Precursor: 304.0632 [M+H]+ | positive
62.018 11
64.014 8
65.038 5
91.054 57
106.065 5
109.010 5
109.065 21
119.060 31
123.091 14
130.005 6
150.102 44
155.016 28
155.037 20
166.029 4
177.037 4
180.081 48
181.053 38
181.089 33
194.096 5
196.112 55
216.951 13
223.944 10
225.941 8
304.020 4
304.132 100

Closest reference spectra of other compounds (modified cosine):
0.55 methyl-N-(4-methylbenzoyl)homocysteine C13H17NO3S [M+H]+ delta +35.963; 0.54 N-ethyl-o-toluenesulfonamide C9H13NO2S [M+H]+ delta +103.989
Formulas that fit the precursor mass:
C15H13NO4S (-2.0 ppm), C16H14FNS2 (+2.5 ppm), C8H13N7O2S2 (-4.3 ppm); 23 CHNOPSFCl formulas within 5 ppm
So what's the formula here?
C15H13NO4S
MS2 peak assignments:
155.016 C7H7O2S+; 130.005 C8H2O2+; 109.065 C7H9O+; 106.065 C7H8N+; 91.054 C7H7+
Are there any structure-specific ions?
91.054 = benzyl/tropylium
Proposed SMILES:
Cc1ccc(S(=O)(=O)N2C(=O)OCc3ccccc32)cc1
MS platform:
Orbitrap ID-X
Energy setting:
NCE 20/45/60 merged
